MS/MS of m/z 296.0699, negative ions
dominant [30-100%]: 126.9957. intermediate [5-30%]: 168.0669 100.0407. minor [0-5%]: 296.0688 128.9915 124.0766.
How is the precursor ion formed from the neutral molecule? [M-H]-
Formula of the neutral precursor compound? C14H16ClNO4
Fragment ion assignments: 168.0669 C8H10NO3-; 126.9957 C6H4ClO-; 100.0407 C4H6NO2-
Identify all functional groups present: carboxylic acid, amide, benzene ring, aryl chloride
Molecular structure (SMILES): O=C(CCCOc1ccccc1Cl)NC1(C(=O)O)CC1
Instrument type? Bruker timsTOF Pro 2
Collision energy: stepped 20/40/60 eV
Collision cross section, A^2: 171.0
